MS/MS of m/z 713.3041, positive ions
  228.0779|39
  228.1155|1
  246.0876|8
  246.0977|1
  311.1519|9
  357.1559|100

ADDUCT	[2M+H]+
FORMULA	C18H20N4O4
GROUPS	carboxylic acid, amide, benzene ring, piperidine, imidazole
SMILES	c1ncn(C)c1C(=O)Nc1cccc(C(=O)N2CCCCC2C(=O)O)c1
INSTRUMENT	Bruker timsTOF Pro 2
COLLISION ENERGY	20/40/60 eV combined
CCS	249.2
